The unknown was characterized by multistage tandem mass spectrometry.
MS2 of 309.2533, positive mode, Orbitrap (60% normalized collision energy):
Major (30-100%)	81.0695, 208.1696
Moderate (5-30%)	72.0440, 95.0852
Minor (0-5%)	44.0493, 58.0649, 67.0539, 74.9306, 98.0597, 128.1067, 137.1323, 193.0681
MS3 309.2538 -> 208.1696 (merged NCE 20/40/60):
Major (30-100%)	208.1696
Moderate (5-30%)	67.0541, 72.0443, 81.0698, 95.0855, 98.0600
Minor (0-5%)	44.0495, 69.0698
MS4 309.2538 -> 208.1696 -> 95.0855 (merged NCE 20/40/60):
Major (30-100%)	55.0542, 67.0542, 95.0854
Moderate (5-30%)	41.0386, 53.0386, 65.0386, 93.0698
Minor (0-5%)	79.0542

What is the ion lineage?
C18H33N2O2+ -(C5H11NO)-> C13H22NO+ -(C6H11NO)-> C7H11+
{"adduct": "[M+H]+", "formula": "C18H32N2O2", "smiles": "O=C(NCCN1CCC(O)CC1)C1CCCC2CCCCC21", "name": "N-[2-(4-hydroxypiperidin-1-yl)ethyl]-decahydronaphthalene-1-carboxamide"}
